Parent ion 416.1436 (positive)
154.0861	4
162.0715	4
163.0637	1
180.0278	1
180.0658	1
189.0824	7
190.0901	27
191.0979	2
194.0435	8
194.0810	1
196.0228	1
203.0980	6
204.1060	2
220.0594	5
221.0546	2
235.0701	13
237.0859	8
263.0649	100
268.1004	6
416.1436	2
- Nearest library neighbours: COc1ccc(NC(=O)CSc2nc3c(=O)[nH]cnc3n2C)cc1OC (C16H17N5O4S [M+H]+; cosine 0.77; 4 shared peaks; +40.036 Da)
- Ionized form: [M+H]+
- what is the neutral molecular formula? C21H22FN3O3S
- Exercise: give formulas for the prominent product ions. 263.0649 C13H12FN2OS+; 237.0859 C12H14FN2S+; 235.0701 C12H12FN2S+; 220.0594 C12H11FNS+; 189.0824 C11H10FN2+
- Anyone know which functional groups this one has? amide; methoxy; thioether; benzene ring; aryl fluoride
- Structural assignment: COc1ccc(NC(=O)CSC2=NC(C)(C)N=C2c2cccc(F)c2)cc1OC
- MS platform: Orbitrap ID-X
- CE: NCE 30%
